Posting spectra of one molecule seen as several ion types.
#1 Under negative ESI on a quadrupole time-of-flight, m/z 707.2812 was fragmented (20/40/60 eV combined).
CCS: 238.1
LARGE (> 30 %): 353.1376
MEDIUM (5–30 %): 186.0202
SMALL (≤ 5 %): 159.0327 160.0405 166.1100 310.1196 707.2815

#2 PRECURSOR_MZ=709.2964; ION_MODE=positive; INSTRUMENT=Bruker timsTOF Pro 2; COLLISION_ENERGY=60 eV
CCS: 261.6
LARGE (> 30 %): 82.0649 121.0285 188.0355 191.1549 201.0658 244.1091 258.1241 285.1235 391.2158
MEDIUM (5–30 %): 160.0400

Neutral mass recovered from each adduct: 354.1442 from 707.2812 as [2M-H]-, 354.1446 from 709.2964 as [2M+H]+.
Question: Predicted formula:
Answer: C17H18N6O3
Question: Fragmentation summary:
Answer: from the [2M-H]- precursor, 353.1376 C17H17N6O3-, 186.0202 C10H4NO3-, 166.1100 C7H12N5-, 160.0405 C9H6NO2-
Question: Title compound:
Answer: 3-(3-{4-[(1H-1,2,3,4-tetrazol-5-yl)methyl]piperidine-1-carbonyl}-1,2-oxazol-5-yl)phenol
Question: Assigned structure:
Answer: O=C(c1cc(-c2cccc(O)c2)on1)N1CCC(Cc2nnn[nH]2)CC1
